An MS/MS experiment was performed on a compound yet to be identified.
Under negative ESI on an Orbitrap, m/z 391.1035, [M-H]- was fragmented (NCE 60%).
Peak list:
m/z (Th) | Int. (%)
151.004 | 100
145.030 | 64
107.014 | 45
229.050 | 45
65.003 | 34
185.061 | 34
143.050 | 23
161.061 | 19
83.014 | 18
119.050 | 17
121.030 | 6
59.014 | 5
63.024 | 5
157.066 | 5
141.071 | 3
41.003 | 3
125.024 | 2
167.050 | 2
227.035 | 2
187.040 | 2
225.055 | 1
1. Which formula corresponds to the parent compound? C19H20O9
2. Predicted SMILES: O=C(c1ccccc1)c1c(O)cc(O)cc1OC1OC(CO)C(O)C(O)C1O
3. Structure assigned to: garcimangosone D
